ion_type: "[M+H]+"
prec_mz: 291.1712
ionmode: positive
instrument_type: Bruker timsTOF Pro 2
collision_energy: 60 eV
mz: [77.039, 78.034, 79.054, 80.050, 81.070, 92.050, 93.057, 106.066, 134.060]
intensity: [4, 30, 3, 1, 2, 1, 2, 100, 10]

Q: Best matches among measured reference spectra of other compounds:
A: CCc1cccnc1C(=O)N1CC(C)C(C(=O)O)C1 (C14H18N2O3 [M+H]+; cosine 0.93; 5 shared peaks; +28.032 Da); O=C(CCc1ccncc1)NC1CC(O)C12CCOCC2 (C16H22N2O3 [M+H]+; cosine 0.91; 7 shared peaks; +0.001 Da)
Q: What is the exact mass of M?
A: 290.1630
Q: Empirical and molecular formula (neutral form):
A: C16H22N2O3
Q: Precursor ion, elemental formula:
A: C16H23N2O3+
Q: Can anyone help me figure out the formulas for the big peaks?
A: 134.060 C8H8NO+; 106.066 C7H8N+; 78.034 C5H4N+; 77.039 C6H5+
Q: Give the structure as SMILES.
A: C1CCCC(NC(=O)CCc2ccccn2)(C(=O)OC)C1
Q: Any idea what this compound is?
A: methyl 1-[3-(pyridin-2-yl)propanamido]cyclohexane-1-carboxylate
